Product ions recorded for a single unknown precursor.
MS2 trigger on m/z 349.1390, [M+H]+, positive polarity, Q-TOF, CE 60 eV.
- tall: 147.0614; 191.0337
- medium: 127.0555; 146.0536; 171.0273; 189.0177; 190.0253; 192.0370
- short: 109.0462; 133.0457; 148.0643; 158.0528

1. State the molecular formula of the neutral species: C18H21FN2O2S
2. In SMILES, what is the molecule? O=C(CN1CCCC(O)C1)NC(c1ccc(F)cc1)c1cccs1
